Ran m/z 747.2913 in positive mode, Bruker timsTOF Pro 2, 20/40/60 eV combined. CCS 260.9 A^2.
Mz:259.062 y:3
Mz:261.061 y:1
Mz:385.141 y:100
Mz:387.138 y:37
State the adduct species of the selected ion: [2M+Na]+. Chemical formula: C18H23ClN4O2.
